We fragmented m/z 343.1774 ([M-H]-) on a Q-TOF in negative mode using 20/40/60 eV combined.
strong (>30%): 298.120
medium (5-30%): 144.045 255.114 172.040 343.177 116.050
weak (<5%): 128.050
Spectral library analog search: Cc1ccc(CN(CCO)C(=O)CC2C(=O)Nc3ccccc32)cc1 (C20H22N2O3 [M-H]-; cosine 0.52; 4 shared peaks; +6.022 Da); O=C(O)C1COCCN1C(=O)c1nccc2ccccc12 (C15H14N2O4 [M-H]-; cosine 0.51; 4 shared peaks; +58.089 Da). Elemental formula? C18H24N4O3. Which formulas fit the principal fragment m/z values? 298.120 C16H16N3O3-, 255.114 C15H15N2O2-, 172.040 C10H6NO2-, 144.045 C9H6NO-, 116.050 C8H6N-. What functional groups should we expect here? amide; lactam; urea; benzene ring; piperidine. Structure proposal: CN(C)C(=O)NC1CCCN(C(=O)CC2C(=O)Nc3ccccc32)C1.
